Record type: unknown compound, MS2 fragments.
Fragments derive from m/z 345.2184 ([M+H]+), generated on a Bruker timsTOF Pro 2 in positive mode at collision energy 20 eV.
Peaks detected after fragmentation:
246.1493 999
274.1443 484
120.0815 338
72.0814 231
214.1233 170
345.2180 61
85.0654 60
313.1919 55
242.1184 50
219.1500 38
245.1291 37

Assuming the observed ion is [M+H]+, M is 345.2184 - 1.0073 = 344.2111 Da.
Accurate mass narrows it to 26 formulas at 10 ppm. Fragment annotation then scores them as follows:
C11H30FN6O3P +3.0 ppm, 100%
C20H28N2O3 +3.3 ppm, 100%
C10H26F2N8O3 +4.4 ppm, 86%
C15H29ClN6O +5.8 ppm, 92%
C14H29N6O2P +6.3 ppm, 92%
Fragment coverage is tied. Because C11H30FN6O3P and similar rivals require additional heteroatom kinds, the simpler C20H28N2O3 is chosen (+3.3 ppm; RDBE 8).
My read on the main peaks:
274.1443 C16H20NO3+, loss of pyrrolidine (C4H9N)
246.1493 C15H20NO2+, loss of C5H9NO
214.1233 C14H16NO+, loss of C6H13NO2
120.0815 C8H10N+, loss of C12H19NO3; phenylalanine immonium
72.0814 C4H10N+, loss of C16H19NO3
Conclusion: 2-(1-methoxycyclobutyl)-N-[1-oxo-3-phenyl-1-(pyrrolidin-1-yl)propan-2-yl]acetamide, C20H28N2O3, C1CCN(C(=O)C(Cc2ccccc2)NC(=O)CC2(OC)CCC2)C1.
